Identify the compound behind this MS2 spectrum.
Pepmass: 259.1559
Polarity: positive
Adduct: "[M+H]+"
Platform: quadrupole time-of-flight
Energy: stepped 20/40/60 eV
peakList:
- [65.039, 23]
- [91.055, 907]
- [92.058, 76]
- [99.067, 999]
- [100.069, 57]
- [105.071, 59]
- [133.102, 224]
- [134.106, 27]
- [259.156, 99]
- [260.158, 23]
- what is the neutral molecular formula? C14H18N4O
- SMILES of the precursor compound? O=C(Nc1nncn1C)C(c1ccccc1)C(C)C
